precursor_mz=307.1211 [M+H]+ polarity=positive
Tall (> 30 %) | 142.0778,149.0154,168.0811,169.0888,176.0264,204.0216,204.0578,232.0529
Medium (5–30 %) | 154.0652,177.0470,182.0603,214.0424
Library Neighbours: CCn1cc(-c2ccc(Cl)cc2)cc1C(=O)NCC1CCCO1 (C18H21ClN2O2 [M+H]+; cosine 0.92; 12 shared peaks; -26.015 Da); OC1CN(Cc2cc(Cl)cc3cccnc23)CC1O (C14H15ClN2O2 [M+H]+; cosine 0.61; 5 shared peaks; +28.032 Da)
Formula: C16H19ClN2O2
Smiles: CCn1cc(-c2ccc(Cl)cc2)cc1C(=O)NCCOC
Instrument: Orbitrap ID-X
Collision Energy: NCE 60
